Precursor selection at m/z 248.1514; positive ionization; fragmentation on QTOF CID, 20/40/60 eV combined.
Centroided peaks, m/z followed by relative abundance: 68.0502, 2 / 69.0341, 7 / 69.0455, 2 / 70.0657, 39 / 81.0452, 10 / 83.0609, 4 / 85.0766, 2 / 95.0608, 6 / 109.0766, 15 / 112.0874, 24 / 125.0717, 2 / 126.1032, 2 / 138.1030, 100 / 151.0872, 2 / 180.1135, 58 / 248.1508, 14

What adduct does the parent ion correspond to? [M+H]+. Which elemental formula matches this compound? C12H17N5O. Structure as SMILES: CC(Cn1cccn1)NCc1noc(C2CC2)n1.
